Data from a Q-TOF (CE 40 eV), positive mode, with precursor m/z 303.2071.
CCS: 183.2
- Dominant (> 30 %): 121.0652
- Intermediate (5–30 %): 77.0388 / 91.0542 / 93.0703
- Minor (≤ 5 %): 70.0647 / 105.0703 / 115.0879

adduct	[M+H]+
formula	C18H26N2O2
smiles	Cc1ccc(CNC(=O)CNC2CC2)c(OC2CCCC2)c1
